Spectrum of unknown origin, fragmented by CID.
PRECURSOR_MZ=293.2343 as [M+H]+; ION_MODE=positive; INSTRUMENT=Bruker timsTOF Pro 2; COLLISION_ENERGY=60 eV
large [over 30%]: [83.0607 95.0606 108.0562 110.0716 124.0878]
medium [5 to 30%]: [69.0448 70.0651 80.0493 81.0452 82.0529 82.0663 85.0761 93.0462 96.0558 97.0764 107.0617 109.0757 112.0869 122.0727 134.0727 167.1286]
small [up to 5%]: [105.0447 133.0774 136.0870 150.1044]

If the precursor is [M+H]+, then M = 293.2343 - 1.0073 = 292.2270 Da.
Got 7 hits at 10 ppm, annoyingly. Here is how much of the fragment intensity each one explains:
C13H29FN4O2 -1.5 ppm, 13%
C16H28N4O +2.4 ppm, 100%
C14H33N2O2P -3.2 ppm, 44%
C9H25FN10 +7.7 ppm, 25%
C16H28N4O accounts for the largest share of fragment intensity and is selected (+2.4 ppm, RDBE 5).
My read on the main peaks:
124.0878 C6H10N3+, loss of C10H19NO
110.0716 C5H8N3+, loss of C11H21NO
108.0562 C5H6N3+, loss of C11H23NO
97.0764 C5H9N2+, loss of C11H20N2O
96.0558 C4H6N3+, loss of C12H23NO
95.0606 C5H7N2+, loss of C11H22N2O
83.0607 C4H7N2+, loss of C12H22N2O
ID: CCCC(C(=O)N1CCN(c2cnn(C)c2)CC1)C(C)C  FORMULA: C16H28N4O
